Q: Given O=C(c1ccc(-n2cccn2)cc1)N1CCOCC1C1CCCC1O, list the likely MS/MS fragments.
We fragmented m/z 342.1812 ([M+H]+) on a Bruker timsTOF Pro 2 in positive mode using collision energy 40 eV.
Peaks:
214.098 6 C12H12N3O+
171.056 100 C10H7N2O+
143.061 13 C9H7N2+
116.050 4 C8H6N+
